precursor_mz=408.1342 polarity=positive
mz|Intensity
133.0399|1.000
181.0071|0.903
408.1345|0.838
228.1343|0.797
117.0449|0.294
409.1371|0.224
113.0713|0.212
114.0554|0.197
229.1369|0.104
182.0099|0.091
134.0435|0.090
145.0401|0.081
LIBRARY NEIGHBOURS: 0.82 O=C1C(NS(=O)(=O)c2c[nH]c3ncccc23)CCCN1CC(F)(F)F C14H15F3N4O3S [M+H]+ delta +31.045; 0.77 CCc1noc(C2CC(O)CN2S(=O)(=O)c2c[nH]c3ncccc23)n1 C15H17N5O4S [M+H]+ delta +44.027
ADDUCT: [M+H]+
NEUTRAL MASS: 407.1263
FORMULA: C17H21N5O5S
PRECURSOR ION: C17H22N5O5S+
FRAGMENTS: 228.1343 C10H18N3O3+, 181.0071 C7H5N2O2S+, 133.0399 C7H5N2O+, 117.0449 C7H5N2+, 114.0554 C5H8NO2+, 113.0713 C5H9N2O+
SMILES: O=C(C(=O)N1CCN(S(=O)(=O)c2c[nH]c3ncccc23)CC1)N1CCOCC1
INSTRUMENT: Bruker timsTOF Pro 2
COLLISION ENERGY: stepped 20/40/60 eV
CCS: 188.1
